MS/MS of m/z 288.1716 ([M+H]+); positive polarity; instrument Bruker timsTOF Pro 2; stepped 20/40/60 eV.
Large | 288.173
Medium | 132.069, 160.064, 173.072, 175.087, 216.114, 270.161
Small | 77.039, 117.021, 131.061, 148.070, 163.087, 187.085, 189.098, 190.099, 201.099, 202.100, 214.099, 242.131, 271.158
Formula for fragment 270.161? C16H20N3O+. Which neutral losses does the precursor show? H2O (water) to 270.161. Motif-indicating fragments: 77.039 = phenyl. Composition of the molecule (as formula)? C16H21N3O2. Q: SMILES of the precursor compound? COc1ccc2nc(N3CCCC(O)CC3)c(C)nc2c1.
